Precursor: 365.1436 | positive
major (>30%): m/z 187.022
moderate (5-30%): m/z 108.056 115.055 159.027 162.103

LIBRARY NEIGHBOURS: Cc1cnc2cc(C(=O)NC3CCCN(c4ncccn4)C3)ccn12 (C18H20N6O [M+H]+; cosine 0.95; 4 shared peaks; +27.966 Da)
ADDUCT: [M+H]+
CANDIDATE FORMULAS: C20H20N4OS (+1.5 ppm), C19H22ClFN2O2 (+2.6 ppm), C13H27ClF2N2O3S (-9.8 ppm); 102 CHNOPSFCl formulas within 10 ppm
FORMULA: C20H20N4OS
FRAGMENTS: 187.022 C11H7OS+; 162.103 C9H12N3+; 159.027 C10H7S+; 108.056 C5H6N3+
SMILES: O=C(NCC1CCCN1c1cccnn1)c1cscc1-c1ccccc1
INSTRUMENT: Bruker timsTOF Pro 2
COLLISION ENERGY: 40 eV
CCS: 186.8
